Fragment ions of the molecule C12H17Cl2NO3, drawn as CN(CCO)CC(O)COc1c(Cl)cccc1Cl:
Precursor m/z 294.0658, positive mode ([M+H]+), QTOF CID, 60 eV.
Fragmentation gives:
picco 70.065: 28
picco 74.060: 47
picco 82.065: 31
picco 84.081: 61
picco 88.076: 100
picco 108.984: 31
picco 111.000: 40
picco 116.108: 22
Collision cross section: 159.6
